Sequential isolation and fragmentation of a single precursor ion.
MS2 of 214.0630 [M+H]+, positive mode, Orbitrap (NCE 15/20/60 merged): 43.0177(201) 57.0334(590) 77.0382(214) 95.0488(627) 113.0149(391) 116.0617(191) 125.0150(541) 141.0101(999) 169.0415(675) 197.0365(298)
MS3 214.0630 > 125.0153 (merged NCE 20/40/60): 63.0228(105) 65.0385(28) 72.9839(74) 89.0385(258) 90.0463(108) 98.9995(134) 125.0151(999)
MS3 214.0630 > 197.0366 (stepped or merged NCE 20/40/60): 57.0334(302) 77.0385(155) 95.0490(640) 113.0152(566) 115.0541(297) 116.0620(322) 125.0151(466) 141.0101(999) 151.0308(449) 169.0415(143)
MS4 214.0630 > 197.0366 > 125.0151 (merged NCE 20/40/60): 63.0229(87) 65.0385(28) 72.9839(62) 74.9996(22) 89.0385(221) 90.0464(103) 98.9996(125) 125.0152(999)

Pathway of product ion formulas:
C10H13ClNO2+ -(C3H7NO2)-> C7H6Cl+
C10H13ClNO2+ -(H3N)-> C10H10ClO2+ -(C3H4O2)-> C7H6Cl+
Q: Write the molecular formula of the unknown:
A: C10H12ClNO2
Q: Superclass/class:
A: Organic acids and derivatives / Carboxylic acids and derivatives
Q: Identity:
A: 2-amino-2-(3-chlorophenyl)butanoic acid
Q: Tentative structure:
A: CCC(N)(C(=O)O)c1cccc(Cl)c1
